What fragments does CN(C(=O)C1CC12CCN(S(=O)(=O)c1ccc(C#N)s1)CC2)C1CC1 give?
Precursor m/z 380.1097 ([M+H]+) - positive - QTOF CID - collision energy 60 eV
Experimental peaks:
s, >30%:
72.081 [C4H10N+]	77.039 [C6H5+]	79.055 [C6H7+]	81.070 [C6H9+]	91.055 [C7H7+]	95.991 [C4H2NS+]	107.991 [C5H2NS+]	108.081 [C7H10N+]	123.986	171.952 [C5H2NO2S2+]
m, 5-30%:
80.050 [C5H6N+]	93.058 [C6H7N+]	94.066 [C6H8N+]	109.065 [C7H9O+]	118.065 [C8H8N+]	136.075 [C8H10NO+]
